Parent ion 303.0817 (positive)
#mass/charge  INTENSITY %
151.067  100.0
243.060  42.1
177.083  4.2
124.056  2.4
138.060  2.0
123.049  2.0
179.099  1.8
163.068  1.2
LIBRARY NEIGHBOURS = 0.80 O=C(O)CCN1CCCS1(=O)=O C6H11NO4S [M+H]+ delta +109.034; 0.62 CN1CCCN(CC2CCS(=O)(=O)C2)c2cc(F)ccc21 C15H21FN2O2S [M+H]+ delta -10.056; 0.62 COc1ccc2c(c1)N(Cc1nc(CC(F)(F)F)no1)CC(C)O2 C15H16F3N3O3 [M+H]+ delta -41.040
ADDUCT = [M+H]+
FORMULA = C12H15FN2O4S
PRECURSOR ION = C12H16FN2O4S+
FRAGMENTS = 243.060 C10H12FN2O2S+, 177.083 C10H10FN2+, 151.067 C8H8FN2+
GROUPS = ester, methoxy, aniline nitrogen, sulfonamide, benzene ring, aryl fluoride
SMILES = COC(=O)CNc1cc(N2CCCS2(=O)=O)ccc1F
NAME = methyl 2-{[5-(1,1-dioxo-1lambda6,2-thiazolidin-2-yl)-2-fluorophenyl]amino}acetate
INSTRUMENT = Bruker timsTOF Pro 2
COLLISION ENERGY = 40 eV
CCS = 165.5
